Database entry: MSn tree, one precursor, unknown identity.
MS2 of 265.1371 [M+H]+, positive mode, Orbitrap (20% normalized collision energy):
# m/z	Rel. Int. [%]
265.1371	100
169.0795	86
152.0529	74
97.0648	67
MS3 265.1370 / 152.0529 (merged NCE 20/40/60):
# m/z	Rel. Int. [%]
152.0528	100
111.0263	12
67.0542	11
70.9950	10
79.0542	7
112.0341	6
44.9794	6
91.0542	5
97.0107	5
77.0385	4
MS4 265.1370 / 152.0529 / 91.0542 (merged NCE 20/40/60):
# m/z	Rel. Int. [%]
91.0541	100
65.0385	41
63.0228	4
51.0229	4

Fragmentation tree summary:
C14H21N2OS+, minus C6H11NO gives C8H10NS+, minus CH3NS gives C7H7+
1. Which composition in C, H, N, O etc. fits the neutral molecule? C14H20N2OS
2. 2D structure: CC1(C)CC1C(=O)NCc1nc2c(s1)CCCC2
